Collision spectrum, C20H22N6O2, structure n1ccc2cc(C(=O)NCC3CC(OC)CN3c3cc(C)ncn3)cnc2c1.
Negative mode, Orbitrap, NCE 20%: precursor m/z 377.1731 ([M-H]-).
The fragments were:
m_z = [108.057,129.046,172.052,345.147,377.173]
I = [8.1,4.9,9.6,100.0,88.1]
